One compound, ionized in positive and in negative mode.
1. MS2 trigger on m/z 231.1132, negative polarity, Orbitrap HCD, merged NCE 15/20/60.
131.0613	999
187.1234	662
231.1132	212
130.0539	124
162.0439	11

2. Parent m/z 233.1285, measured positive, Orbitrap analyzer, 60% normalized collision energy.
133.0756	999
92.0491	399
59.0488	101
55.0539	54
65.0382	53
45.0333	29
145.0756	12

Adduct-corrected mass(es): 232.1205 from 231.1132 as [M-H]-; 232.1212 from 233.1285 as [M+H]+.
What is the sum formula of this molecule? C13H16N2O2. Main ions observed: from the [M-H]- precursor, 187.1234 C12H15N2-, 131.0613 C8H7N2-, 130.0539 C8H6N2-. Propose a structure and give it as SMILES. Cc1nc2ccccc2n1C(C(=O)O)C(C)C.
